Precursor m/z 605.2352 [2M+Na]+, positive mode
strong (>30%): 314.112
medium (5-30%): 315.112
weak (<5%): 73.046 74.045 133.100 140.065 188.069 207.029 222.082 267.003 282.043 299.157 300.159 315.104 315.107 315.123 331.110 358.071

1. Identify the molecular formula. C14H17N3O4
2. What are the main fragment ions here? 314.112 C14H17N3NaO4+
3. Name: 3-(2,5-dioxoimidazolidin-4-yl)-N-(4,5,6,7-tetrahydro-1-benzofuran-4-yl)propanamide
4. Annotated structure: O=C(CCC1NC(=O)NC1=O)NC1CCCc2occc21
5. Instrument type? Bruker timsTOF Pro 2
6. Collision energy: 40 eV
7. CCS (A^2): 235.9
